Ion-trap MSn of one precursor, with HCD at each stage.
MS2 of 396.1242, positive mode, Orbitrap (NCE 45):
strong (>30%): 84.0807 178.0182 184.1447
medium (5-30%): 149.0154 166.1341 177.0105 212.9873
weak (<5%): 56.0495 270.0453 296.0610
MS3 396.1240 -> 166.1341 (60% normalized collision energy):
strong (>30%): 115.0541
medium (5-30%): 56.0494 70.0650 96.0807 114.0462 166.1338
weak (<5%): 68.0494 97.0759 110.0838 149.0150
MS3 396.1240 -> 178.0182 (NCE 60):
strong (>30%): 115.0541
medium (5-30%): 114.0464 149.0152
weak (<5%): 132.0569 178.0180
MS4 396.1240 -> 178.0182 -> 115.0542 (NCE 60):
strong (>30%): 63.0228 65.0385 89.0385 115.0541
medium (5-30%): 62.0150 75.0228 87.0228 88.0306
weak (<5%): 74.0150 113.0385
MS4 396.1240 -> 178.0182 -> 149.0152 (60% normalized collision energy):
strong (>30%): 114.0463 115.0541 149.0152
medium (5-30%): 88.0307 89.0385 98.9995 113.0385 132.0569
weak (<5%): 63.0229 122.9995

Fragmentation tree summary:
C19H24Cl2N3O2+ -(C10H8Cl2O2)-> C9H16N3+
{"adduct": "[M+H]+", "formula": "C19H23Cl2N3O2", "smiles": "O=C(C1CC1c1ccc(Cl)cc1Cl)N1CCCC(N2CCNCC2=O)C1"}
